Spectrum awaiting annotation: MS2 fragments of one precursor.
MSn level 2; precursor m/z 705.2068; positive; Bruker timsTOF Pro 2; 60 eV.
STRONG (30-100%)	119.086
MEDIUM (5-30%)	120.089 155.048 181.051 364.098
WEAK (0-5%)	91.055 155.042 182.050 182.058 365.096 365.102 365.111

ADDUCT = [2M+Na]+
PRECURSOR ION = C38H38N2NaO6S2+
FRAGMENTS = 364.098 C19H19NNaO3S+, 182.058 C10H9NNaO+, 119.086 C9H11+
FORMULA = C19H19NO3S
RDBE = 11
GROUPS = sulfone; benzene ring
SMILES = c1cc(C)cc(CS(=O)(=O)Cc2cc(-c3ccccc3)on2)c1C
